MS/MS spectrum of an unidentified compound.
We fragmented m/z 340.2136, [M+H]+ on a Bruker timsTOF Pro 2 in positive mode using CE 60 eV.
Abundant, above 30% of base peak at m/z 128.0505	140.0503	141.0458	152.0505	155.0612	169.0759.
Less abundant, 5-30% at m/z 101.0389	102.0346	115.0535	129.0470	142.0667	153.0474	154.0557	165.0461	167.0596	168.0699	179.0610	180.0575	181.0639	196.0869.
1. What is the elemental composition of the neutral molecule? C19H25N5O
2. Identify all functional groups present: secondary amine; tertiary amine; nitrile; benzene ring; morpholine; pyrazole
3. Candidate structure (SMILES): CC(NCc1cn(C)nc1-c1ccc(C#N)cc1)C1CN(C)CCO1
